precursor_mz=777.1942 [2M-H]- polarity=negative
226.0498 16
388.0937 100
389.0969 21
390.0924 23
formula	C18H19ClF3NO3
fragments	388.0937 C18H18ClF3NO3-
rdbe	8
instrument	Bruker timsTOF Pro 2
collision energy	60 eV
ccs	252.8
